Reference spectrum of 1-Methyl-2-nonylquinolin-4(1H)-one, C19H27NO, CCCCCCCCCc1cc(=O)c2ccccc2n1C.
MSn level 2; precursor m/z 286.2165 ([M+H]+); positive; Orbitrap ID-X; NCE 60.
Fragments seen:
131.0493|3% 132.0572|10% 144.0811|3%[C10H10N+] 158.0603|9%[C10H8NO+] 159.0682|4%[C10H9NO+] 160.0760|2%[C10H10NO+] 172.0762|4%[C11H10NO+] 173.0839|100%[C11H11NO+] 174.0919|3%[C11H12NO+] 186.0919|25%[C12H12NO+] 187.0997|2%[C12H13NO+] 200.1074|3%[C13H14NO+] 286.2173|18%[C19H28NO+]
